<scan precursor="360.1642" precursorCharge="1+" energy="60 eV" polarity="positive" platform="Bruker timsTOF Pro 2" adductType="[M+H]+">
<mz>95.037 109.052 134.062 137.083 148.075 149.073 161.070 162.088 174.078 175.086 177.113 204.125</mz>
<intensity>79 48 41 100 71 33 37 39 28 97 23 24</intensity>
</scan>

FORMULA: C18H19F2N5O
GROUPS: aniline nitrogen, benzene ring, morpholine, pyrimidine, aryl fluoride
SMILES: CCCc1cc(N2CCOC(c3ccc(F)cc3F)C2)n2ncnc2n1
